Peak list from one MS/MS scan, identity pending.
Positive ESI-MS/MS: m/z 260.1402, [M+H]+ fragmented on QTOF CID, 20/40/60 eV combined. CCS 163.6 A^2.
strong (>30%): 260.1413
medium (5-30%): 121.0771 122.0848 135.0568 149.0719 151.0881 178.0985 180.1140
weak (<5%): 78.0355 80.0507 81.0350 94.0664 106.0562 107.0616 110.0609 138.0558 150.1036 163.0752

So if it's [M+H]+, the molecule itself is 260.1402 - 1.0073 = 259.1329 Da.
13 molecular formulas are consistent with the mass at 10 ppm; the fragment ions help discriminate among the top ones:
C14H17N3O2 +3.3 ppm, 95%
C9H18ClN7 +6.6 ppm, 85%
C7H14FN9O +9.2 ppm, 95%
Fragment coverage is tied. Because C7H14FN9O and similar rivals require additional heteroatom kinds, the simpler C14H17N3O2 is chosen (+3.3 ppm; RDBE 8).
Subformula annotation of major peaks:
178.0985 C9H12N3O+, loss of C5H6O
149.0719 C8H9N2O+, loss of C6H9NO
135.0568 C7H7N2O+, loss of C7H11NO
122.0848 C7H10N2+, loss of C7H8NO2
121.0771 C7H9N2+, loss of C7H9NO2
These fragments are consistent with 6-(dimethylamino)-N-[(furan-2-yl)methyl]-N-methylpyridine-3-carboxamide, C14H17N3O2 (c1coc(CN(C)C(=O)c2ccc(N(C)C)nc2)c1).
Alternative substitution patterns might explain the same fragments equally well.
